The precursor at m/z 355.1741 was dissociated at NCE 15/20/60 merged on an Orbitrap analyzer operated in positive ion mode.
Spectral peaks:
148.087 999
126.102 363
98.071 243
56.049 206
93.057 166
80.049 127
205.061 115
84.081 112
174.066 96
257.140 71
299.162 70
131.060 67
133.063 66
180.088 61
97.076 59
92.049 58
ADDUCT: [M+H]+
NEUTRAL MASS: 354.1665
PRECURSOR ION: C15H19N10O+
FRAGMENTS: 131.060 C8H7N2+; 93.057 C6H7N+; 84.081 C5H10N+; 80.049 C5H6N+; 56.049 C3H6N+
FORMULA: C15H18N10O
RDBE: 12
GROUPS: urea; benzene ring
SMILES: Cc1nnnn1-c1cccc(NC(=O)NC2CCc3nnnn3CC2)c1
